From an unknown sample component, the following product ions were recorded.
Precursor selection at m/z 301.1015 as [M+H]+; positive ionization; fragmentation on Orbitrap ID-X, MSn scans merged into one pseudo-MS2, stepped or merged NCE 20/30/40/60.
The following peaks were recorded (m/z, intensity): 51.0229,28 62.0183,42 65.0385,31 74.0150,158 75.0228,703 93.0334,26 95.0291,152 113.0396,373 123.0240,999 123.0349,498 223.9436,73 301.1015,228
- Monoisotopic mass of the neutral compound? 300.0944
- Which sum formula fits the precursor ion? C13H18FN2O3S+
- If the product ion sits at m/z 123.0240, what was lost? C6H14N2O2S
- So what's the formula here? C13H17FN2O3S
- Functional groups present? amide; sulfonamide; benzene ring; pyrrolidine; aryl fluoride
- Which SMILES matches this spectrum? CCS(=O)(=O)NC1CCN(C(=O)c2ccc(F)cc2)C1
- Name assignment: N-[1-(4-FLUOROBENZOYL)PYRROLIDIN-3-YL]ETHANE-1-SULFONAMIDE
